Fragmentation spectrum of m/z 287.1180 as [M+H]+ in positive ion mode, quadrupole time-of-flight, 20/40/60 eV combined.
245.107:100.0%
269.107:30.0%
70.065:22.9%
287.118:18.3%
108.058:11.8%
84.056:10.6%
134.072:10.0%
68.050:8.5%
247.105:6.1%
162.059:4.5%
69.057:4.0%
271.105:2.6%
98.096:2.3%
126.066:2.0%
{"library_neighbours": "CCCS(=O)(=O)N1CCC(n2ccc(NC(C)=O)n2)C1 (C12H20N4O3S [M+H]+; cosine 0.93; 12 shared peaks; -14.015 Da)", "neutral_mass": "286.1100", "formula": "C11H18N4O3S", "fragments": "269.107 C11H17N4O2S+, 245.107 C9H17N4O2S+, 134.072 C7H8N3+, 84.056 C3H6N3+, 70.065 C4H8N+", "neutral_losses": "H2O (water) to 269.107, C2H2O (ketene) to 245.107", "smiles": "CCS(=O)(=O)N1CCC(n2ccc(NC(C)=O)n2)C1", "name": "N-{1-[1-(ethanesulfonyl)pyrrolidin-3-yl]-1H-pyrazol-3-yl}acetamide"}
